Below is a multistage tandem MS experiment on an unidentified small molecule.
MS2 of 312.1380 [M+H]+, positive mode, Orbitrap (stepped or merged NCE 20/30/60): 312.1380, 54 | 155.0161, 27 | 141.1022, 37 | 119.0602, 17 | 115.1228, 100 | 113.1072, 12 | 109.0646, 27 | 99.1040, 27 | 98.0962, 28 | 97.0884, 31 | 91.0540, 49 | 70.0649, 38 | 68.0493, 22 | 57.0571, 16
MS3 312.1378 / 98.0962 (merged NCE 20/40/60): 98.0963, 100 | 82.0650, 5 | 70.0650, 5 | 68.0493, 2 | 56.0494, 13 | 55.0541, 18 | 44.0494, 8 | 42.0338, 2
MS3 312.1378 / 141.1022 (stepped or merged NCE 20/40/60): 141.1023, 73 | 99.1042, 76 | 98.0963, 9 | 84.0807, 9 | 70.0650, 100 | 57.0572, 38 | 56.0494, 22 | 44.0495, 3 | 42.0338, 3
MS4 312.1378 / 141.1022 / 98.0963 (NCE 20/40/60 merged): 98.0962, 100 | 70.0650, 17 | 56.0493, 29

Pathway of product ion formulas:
C14H22N3O3S+, minus C8H10N2O3S gives C6H12N+
C14H22N3O3S+, minus C7H9NO2S gives C7H13N2O+, minus CHNO gives C6H12N+
Q: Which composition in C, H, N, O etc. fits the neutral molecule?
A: C14H21N3O3S
Q: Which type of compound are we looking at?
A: Benzenesulfonamides
Q: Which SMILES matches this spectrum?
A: Cc1ccc(S(=O)(=O)NC(=O)NN2CCCCCC2)cc1
Q: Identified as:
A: tolazamide
